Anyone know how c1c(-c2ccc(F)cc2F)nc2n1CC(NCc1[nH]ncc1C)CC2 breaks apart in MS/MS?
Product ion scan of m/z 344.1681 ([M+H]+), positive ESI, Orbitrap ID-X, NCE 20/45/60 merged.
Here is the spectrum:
peak_mz  Abund  label
56.0495  12  C3H6N+
95.0604  100  C5H7N2+
113.0710  11
150.1027  9  C8H12N3+
154.0464  26
193.0574  10  C10H7F2N2+
195.0730  12  C10H9F2N2+
207.0731  67  C11H9F2N2+
231.0733  9  C13H9F2N2+
233.0888  29  C13H11F2N2+
250.1152  30  C13H14F2N3+
344.1676  100  C18H20F2N5+
